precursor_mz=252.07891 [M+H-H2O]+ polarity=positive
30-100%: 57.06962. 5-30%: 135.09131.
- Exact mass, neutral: 269.0819
- From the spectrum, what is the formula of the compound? C13H16ClNO3
- Precursor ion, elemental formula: C13H15ClNO2+
- Structural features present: carboxylic acid, amide, benzene ring, aryl chloride
- What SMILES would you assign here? OC(=O)c1cc(CNC(=O)C(C)(C)C)ccc1Cl
- MS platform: Orbitrap ID-X
- Collision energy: NCE 60%
